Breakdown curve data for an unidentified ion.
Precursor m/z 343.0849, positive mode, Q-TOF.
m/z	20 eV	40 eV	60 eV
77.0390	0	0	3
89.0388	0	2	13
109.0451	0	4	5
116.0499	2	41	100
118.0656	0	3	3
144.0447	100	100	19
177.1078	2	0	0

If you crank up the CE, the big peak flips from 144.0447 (C9H6NO+) to 116.0499 (C8H6N+).
- Which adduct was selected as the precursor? [M+H]+
- Main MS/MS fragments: 144.0447 C9H6NO+, 116.0499 C8H6N+, 89.0388 C7H5+
- Top-ranked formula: C18H15ClN2O3
- Inferred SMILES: O=C(O)CC(NC(=O)c1cccc2[nH]ccc12)c1cccc(Cl)c1
